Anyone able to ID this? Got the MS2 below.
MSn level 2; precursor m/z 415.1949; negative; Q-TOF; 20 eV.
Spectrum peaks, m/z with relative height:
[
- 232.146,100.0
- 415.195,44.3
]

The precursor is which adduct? [M-H]-. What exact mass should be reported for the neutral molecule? 416.2024. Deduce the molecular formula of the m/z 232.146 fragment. C13H18N3O-. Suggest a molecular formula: C22H26F2N4O2. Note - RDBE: 11. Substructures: amide, tertiary amine, urea, benzene ring, piperidine, aryl fluoride. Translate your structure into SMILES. CC(NC(=O)NC1CCN(CC(=O)Nc2ccccc2)CC1)c1ccc(F)c(F)c1.
